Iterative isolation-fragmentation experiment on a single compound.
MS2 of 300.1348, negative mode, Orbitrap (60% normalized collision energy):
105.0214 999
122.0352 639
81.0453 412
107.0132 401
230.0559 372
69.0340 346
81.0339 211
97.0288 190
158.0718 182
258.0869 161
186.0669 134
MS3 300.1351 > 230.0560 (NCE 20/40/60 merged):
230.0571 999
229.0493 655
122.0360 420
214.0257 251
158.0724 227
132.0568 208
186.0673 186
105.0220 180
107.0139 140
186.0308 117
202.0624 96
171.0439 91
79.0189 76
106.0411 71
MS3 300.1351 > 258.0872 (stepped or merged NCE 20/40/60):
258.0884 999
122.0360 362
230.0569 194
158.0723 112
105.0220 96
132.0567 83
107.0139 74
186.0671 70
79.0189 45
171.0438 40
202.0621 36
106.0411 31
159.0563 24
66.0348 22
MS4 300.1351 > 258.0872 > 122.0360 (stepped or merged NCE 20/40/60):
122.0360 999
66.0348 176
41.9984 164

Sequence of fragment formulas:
C16H18N3O3- -(C5H10)-> C11H8N3O3-
C16H18N3O3- -(C3H6)-> C13H12N3O3- -(C8H8O2)-> C5H4N3O-
Question: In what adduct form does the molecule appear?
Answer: [M-H]-
Question: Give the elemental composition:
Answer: C16H19N3O3
Question: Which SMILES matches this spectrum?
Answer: Cc1cc(NC(=O)c2ccc3c(c2)OCCO3)n(C(C)C)n1
